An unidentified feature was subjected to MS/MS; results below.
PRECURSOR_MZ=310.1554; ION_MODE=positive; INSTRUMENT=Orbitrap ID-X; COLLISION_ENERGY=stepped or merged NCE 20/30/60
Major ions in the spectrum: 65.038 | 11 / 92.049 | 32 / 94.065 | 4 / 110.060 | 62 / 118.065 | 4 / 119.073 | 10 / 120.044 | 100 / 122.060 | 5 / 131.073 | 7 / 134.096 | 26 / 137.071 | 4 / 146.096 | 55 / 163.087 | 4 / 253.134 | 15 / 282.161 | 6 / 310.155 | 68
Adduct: [M+H]+
Formula: C18H19N3O2
Groups: amide; lactam; benzene ring; pyridine; piperazine
Smiles: c1(C)ccc(N2CCN(C(=O)c3ccc(C)nc3)CC2=O)cc1
Name: 1-(4-methylphenyl)-4-(6-methylpyridine-3-carbonyl)piperazin-2-one
